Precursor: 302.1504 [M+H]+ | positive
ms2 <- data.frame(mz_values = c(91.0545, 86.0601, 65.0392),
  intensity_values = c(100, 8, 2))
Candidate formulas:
C16H19N3O3 (+1.6 ppm), C14H24NO4P (-3.9 ppm), C9H24N3O6P (+9.5 ppm); 31 CHNOPSFCl formulas within 10 ppm
Which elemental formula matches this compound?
C16H19N3O3
Top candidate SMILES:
CCC(C(=O)N1CCOCC1c1ncon1)c1ccccc1
Which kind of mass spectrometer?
Bruker timsTOF Pro 2
Collision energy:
60 eV
Collision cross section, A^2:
166.3
